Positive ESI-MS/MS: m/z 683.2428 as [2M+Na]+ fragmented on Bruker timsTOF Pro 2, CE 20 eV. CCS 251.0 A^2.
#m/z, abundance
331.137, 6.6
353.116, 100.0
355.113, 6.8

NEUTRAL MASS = 330.1263
FORMULA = C15H18N6OS
FRAGMENTS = 353.116 C15H18N6NaOS+
